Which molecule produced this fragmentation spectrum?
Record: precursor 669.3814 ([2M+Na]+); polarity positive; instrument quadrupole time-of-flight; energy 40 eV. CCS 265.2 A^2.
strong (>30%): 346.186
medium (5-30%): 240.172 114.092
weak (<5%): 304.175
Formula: C15H25N5O3
Groups: amide, methoxy, tertiary amine, piperazine, pyrrolidine
Smiles: COC1CC(C(=O)N2CCN(Cc3noc(C)n3)CC2)N(C)C1
Name: 1-[(2S,4S)-4-methoxy-1-methylpyrrolidine-2-carbonyl]-4-[(5-methyl-1,2,4-oxadiazol-3-yl)methyl]piperazine
